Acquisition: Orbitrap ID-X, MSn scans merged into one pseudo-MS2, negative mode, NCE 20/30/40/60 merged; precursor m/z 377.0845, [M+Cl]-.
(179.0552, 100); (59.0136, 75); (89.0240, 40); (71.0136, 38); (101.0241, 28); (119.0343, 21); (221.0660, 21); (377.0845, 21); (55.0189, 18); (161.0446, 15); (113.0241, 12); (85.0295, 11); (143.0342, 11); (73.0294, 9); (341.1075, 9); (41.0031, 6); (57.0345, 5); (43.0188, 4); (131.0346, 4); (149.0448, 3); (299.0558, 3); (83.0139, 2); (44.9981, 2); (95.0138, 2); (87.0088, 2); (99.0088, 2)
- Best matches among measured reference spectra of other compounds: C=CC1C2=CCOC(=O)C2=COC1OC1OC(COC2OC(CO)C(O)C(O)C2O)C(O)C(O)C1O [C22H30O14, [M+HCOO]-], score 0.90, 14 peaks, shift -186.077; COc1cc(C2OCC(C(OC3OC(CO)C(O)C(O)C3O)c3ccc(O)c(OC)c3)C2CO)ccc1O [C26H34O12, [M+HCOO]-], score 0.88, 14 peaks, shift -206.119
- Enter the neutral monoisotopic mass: 342.1162
- Molecular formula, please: C12H22O11
- Do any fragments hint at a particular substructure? 113.0241 = hexuronic-acid or hexose ring fragment, 59.0136 = acetate or sugar cross-ring ion
- Compound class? Organooxygen compounds
- Functional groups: alcohol, glycoside
- Putative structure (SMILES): C(O)C1(O)OC(COC2OC(CO)C(O)C(O)C2O)C(O)C1O
